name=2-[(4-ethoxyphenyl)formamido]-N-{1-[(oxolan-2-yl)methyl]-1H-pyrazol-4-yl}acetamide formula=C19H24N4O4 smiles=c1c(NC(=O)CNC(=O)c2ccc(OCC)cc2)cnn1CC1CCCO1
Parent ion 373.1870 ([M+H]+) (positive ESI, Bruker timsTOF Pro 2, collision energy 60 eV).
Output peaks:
m/z: 121.0291; 93.0342; 149.0605
Int.: 100; 24; 14
Ion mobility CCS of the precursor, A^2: 204.0
